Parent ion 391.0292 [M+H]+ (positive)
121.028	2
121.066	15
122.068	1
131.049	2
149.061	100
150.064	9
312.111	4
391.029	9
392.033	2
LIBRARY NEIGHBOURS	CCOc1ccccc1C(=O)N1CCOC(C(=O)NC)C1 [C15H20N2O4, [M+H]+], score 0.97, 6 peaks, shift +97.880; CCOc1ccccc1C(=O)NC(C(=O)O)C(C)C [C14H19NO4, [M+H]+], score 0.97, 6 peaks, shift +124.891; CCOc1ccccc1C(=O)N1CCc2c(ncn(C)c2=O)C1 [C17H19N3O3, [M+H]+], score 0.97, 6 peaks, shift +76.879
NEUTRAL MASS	390.0215
FORMULA	C17H15BrN2O4
FRAGMENTS	312.111 C17H16N2O4+, 149.061 C9H9O2+, 121.066 C8H9O+
NEUTRAL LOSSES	Br (a bromine radical) to 312.111
SMILES	c1cccc(OCC)c1C(=O)Nc1cc2c(cc1Br)NC(=O)CO2
INSTRUMENT	Bruker timsTOF Pro 2
COLLISION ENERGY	20 eV
CCS	181.2
